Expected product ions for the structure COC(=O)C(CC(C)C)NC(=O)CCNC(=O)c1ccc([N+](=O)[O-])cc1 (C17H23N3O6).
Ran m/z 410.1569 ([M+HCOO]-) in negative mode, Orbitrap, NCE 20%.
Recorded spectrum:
165.0291:999 332.1227:846 166.0859:420 364.1483:109 288.1338:67 44.9977:47[CHO2-] 260.1385:46
